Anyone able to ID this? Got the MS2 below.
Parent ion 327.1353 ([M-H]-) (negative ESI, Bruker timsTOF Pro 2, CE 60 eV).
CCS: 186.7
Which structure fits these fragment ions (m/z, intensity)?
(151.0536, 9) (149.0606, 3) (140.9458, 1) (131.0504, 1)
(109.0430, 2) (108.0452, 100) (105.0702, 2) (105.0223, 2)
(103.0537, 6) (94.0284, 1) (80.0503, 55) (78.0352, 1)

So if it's [M-H]-, the molecule itself is 327.1353 + 1.0073 = 328.1426 Da.
Formula: C18H20N2O4, +0.8 ppm, RDBE 10 (one of 51 candidates at 10 ppm).
Going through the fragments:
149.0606 C9H9O2-, loss of C9H10N2O2
108.0452 C6H6NO-, loss of C12H13NO3
103.0537 C8H7-, loss of C10H12N2O4
80.0503 C5H6N-, loss of C13H13NO4
Matched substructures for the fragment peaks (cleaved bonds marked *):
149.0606 *C(Cc1ccccc1)C(=O)O
108.0452 *c1ccn(C)c(=O)c1
103.0537 *C(*)Cc1ccccc1
Here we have 2-benzyl-3-[(1-methyl-2-oxo-1,2-dihydropyridin-4-yl)formamido]butanoic acid, C18H20N2O4, whose SMILES is CC(NC(=O)c1ccn(C)c(=O)c1)C(Cc1ccccc1)C(=O)O.
